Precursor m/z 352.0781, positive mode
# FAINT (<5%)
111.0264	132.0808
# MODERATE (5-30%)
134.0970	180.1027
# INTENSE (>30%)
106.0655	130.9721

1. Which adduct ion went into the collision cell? [M+H]+
2. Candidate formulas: C8H14F4N5O4P (-3.2 ppm), C17H18ClNO3S (+3.5 ppm), C10H12F3N7O2S (-4.9 ppm), C11H23ClFNO4S2 (-9.4 ppm), C8H17ClF2N5O4P (+9.5 ppm); 108 CHNOPSFCl formulas within 10 ppm
3. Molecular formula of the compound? C17H18ClNO3S
4. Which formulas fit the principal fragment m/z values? 180.1027 C10H14NO2+; 134.0970 C9H12N+; 130.9721 C5H4ClS+; 111.0264 C6H7S+; 106.0655 C7H8N+
5. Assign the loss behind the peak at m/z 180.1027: C7H5ClOS
6. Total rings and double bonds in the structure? 9
7. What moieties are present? carboxylic acid, amide, benzene ring, thiophene, aryl chloride
8. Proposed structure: CC(Cc1ccc(NC(=O)CCc2ccc(Cl)s2)cc1)C(=O)O
9. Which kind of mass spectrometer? Bruker timsTOF Pro 2
10. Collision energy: 40 eV
11. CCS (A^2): 183.5
